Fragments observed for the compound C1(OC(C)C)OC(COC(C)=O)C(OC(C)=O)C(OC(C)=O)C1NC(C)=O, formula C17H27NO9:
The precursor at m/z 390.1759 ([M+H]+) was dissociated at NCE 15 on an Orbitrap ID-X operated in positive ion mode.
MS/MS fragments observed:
m/z 106.0653 (4)[C7H8N+] m/z 109.0285 (19)[C6H5O2+] m/z 126.0551 (8)[C6H8NO2+] m/z 150.0551 (100)[C8H8NO2+] m/z 168.0658 (22)[C8H10NO3+] m/z 169.0498 (2)[C8H9O4+] m/z 210.0765 (31)[C10H12NO4+] m/z 210.1129 (4)[C11H16NO3+] m/z 330.1190 (3)[C14H20NO8+]
